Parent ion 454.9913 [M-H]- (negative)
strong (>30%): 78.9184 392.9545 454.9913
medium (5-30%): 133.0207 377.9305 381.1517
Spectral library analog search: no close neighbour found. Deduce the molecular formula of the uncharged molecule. C17H15BrClFN4O3. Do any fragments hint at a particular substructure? 78.9184 = bromide. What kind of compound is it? Organoheterocyclic compounds > Benzimidazoles. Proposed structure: Cn1cnc2c(F)c(Nc3ccc(Br)cc3Cl)c(C(=O)NOCCO)cc21. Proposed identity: Selumetinib. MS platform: Orbitrap ID-X, MSn scans merged into one pseudo-MS2. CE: NCE 20/30/40/60 merged.
